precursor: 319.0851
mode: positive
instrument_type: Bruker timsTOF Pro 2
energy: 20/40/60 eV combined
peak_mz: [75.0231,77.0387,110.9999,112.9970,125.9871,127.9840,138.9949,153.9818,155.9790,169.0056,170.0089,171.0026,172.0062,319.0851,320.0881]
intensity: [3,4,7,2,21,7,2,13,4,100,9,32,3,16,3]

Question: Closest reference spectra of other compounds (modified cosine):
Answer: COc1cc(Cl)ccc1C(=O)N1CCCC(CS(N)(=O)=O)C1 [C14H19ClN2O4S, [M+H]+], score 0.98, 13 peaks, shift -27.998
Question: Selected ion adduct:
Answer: [M+H]+
Question: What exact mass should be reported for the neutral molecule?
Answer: 318.0771
Question: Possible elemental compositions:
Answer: C10H18F3N2O2PS (-0.1 ppm), C16H15ClN2O3 (+2.2 ppm), C8H13F3N4O6 (-2.8 ppm), C11H21ClFO5P (-6.6 ppm), C11H21ClF2N2S2 (-7.7 ppm); 77 CHNOPSFCl formulas within 10 ppm
Question: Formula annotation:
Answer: C16H15ClN2O3
Question: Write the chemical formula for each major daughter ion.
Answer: 169.0056 C8H6ClO2+; 153.9818 C7H3ClO2+; 125.9871 C6H3ClO+; 110.9999 C6H4Cl+; 77.0387 C6H5+
Question: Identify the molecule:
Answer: 1-(2-chloro-6-methoxybenzoyl)-3-methyl-1H,2H,3H-pyrido[2,3-b][1,4]oxazine
Question: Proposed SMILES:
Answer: COc1cccc(Cl)c1C(=O)N1CC(C)Oc2ncccc21
